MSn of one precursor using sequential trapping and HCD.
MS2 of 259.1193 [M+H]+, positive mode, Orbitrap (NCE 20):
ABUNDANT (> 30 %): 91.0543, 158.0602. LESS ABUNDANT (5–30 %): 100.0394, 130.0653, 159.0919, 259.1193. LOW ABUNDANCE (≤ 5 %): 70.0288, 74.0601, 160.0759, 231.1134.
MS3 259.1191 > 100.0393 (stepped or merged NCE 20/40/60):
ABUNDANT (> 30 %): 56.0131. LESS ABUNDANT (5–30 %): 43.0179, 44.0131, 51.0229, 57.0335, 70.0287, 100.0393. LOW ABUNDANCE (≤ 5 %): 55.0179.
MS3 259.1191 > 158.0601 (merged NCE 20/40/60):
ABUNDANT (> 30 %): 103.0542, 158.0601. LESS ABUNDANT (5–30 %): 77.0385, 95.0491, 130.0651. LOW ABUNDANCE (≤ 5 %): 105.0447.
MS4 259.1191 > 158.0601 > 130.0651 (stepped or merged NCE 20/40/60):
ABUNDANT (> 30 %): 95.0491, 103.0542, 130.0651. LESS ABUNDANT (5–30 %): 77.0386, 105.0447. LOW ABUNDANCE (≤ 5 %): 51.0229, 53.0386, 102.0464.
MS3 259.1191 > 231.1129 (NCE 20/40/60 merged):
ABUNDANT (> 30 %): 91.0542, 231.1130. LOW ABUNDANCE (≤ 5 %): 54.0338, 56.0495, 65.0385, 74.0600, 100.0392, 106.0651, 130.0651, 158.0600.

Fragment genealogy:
C13H15N4O2+ -(C9H9N3)-> C4H6NO2+
C13H15N4O2+ -(N2)-> C13H15N2O2+
Question: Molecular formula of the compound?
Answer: C13H14N4O2
Question: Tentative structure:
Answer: O=C(c1cn(Cc2ccccc2)nn1)N1CC(O)C1
